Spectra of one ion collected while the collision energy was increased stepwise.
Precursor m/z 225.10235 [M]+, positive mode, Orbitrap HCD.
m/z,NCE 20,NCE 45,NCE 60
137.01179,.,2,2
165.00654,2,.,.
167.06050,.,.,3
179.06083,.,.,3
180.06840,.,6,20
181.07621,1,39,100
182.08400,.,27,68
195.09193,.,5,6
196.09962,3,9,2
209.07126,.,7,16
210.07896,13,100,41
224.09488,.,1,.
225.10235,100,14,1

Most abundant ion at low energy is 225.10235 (C14H13N2O+); at high energy it is 181.07621 (C12H9N2+).
{"formula": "C14H13N2O+", "smiles": "COc1cccc2c1nc1ccccc1[n+]2C", "name": "1-methoxy-5-methylphenazin-5-ium"}
